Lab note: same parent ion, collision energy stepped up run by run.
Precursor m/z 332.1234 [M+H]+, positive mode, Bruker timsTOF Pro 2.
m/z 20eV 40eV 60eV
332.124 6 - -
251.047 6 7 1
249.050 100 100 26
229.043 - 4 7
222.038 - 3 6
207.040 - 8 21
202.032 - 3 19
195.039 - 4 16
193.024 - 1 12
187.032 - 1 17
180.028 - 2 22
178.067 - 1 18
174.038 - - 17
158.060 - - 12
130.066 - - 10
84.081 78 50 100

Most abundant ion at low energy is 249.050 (C12H10FN2OS+); at high energy it is 84.081 (C5H10N+).
- Neutral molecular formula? C17H18FN3OS
- What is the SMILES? O=C1CCc2cc(-c3csc(C4CCCCN4)n3)c(F)cc2N1
